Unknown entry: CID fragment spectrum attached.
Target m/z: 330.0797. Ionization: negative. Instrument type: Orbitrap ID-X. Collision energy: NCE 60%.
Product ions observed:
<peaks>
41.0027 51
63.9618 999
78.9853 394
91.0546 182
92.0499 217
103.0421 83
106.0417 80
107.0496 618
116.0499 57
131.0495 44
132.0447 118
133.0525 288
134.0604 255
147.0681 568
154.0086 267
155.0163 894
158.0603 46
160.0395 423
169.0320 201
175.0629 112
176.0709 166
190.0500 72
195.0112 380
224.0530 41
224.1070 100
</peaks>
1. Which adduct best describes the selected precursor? [M-H]-
2. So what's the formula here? C17H17NO4S
3. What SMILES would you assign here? CC(=O)Nc1ccc(C(=O)CS(=O)(=O)c2ccc(C)cc2)cc1
